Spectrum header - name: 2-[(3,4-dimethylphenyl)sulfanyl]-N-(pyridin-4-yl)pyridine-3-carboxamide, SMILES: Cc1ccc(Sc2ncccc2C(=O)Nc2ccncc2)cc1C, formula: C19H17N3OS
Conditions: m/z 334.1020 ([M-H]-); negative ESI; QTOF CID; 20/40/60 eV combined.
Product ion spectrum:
**tall** 110.0074, 214.0694, 334.1025
**medium** 137.0429, 197.1088, 199.0462, 212.0542
**short** 161.0432
